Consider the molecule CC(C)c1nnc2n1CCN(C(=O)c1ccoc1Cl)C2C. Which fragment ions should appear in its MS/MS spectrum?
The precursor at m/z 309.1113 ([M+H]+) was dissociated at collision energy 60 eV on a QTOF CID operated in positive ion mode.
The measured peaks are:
69.044:2 72.984:21 86.963:32 96.056:21 100.979:7 112.087:5 118.028:4 122.072:100 123.079:49 128.974:93 138.103:41 162.057:2 165.114:21
